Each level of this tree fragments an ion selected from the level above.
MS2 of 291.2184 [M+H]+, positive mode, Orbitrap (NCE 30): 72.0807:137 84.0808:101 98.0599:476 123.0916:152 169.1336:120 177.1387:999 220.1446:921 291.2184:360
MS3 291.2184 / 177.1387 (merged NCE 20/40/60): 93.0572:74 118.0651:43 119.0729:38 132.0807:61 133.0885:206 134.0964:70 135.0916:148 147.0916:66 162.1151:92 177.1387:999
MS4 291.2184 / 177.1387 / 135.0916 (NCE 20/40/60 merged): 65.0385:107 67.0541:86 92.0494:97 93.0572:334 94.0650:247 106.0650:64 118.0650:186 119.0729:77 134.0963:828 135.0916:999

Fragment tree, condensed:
C16H27N4O+, minus C5H10N2O gives C11H17N2+, minus C3H6 gives C8H11N2+
Molecular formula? C16H26N4O. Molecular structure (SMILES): CN(C)c1ccc(C(C)(C)CNC(=O)N2CCCC2)cn1.
